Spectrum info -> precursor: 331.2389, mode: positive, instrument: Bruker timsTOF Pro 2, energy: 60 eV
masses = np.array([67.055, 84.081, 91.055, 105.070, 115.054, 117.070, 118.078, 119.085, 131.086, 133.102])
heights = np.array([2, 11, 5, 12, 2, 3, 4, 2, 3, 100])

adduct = [M+H]+
formula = C20H30N2O2
name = N-[(1R,2S)-2-(3-hydroxypyrrolidin-1-yl)cyclopentyl]-2-(2,4,6-trimethylphenyl)acetamide
smiles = Cc1cc(C)c(CC(=O)NC2CCCC2N2CCC(O)C2)c(C)c1
